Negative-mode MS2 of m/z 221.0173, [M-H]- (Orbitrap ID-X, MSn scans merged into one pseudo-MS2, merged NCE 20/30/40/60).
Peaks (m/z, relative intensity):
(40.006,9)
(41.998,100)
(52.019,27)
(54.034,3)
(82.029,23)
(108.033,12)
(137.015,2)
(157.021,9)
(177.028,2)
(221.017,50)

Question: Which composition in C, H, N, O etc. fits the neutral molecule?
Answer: C7H5F3N2O3
Question: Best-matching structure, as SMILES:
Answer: O=C(O)C1CC1c1nc(C(F)(F)F)no1
